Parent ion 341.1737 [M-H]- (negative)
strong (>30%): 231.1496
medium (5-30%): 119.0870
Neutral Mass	342.1804
Candidate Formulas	C11H28Cl2N8 (-1.2 ppm), C17H22N6O2 (+1.6 ppm), C16H27ClN4O2 (-3.7 ppm); 46 CHNOPSFCl formulas within 10 ppm
Formula	C17H22N6O2
Precursor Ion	C17H21N6O2-
Smiles	O=C(c1c(C)cc(C)cc1C)N1CCN(C(=O)Cn2cnnn2)CC1
Name	2-(1H-1,2,3,4-tetrazol-1-yl)-1-[4-(2,4,6-trimethylbenzoyl)piperazin-1-yl]ethan-1-one
Instrument	Bruker timsTOF Pro 2
Collision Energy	stepped 20/40/60 eV
Ccs	190.8
